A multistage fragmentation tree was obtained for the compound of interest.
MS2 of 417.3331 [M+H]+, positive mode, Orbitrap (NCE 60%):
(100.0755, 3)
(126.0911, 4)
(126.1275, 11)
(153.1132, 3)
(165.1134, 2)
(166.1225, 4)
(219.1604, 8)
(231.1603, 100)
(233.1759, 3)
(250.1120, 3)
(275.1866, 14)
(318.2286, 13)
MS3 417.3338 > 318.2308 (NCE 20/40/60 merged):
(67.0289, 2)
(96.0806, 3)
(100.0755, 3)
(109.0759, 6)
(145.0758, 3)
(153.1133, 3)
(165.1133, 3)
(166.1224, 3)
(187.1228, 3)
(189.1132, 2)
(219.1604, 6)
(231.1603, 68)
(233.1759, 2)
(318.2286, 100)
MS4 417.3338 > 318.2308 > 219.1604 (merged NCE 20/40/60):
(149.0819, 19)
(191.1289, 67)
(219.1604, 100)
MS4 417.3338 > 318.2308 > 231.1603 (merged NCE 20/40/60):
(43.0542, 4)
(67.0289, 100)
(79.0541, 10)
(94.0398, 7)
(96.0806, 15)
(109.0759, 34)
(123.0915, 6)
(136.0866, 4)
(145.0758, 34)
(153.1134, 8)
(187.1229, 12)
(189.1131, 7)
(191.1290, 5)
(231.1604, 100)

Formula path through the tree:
C23H41N6O+ -(C6H13N)-> C17H28N5O+ -(C5H9NO)-> C12H19N4+
C23H41N6O+ -(C6H13N)-> C17H28N5O+ -(C4H9NO)-> C13H19N4+
What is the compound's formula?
C23H40N6O
Structure, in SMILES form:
CCCNc1cc(N2CCCC(CCC(=O)NCCN3CCCCCC3)C2)ncn1
Which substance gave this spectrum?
N-[2-(AZEPAN-1-YL)ETHYL]-3-{1-[6-(PROPYLAMINO)PYRIMIDIN-4-YL]PIPERIDIN-3-YL}PROPANAMIDE
